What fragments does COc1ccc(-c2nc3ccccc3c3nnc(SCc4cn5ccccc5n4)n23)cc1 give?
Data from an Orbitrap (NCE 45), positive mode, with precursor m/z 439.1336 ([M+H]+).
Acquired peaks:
131.060:100.0(C8H7N2+) 163.032:5.6(C8H7N2S+) 132.068:5.4(C8H8N2+) 105.044:2.3
